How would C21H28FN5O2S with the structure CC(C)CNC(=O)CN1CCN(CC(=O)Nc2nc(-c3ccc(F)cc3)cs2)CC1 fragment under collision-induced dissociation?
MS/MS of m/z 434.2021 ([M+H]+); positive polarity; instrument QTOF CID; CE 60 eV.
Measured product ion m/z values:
# Peak m/z	Intensity	assignment
98.085	1.000	C5H10N2+
111.092	0.822	C6H11N2+
97.077	0.216	C5H9N2+
83.062	0.135	C4H7N2+
82.066	0.100	C5H8N+
195.040	0.089	C9H8FN2S+
207.040	0.042	C10H8FN2S+
138.092	0.041
96.069	0.040
139.088	0.038
86.097	0.033	C5H12N+
212.177	0.031	C11H22N3O+
